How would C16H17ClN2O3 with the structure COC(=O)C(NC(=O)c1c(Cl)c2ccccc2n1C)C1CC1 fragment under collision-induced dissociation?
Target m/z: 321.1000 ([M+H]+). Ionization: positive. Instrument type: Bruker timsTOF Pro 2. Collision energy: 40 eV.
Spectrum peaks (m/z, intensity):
123.001 (400), 164.027 (434), 192.022 (999)
Collision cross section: 169.1
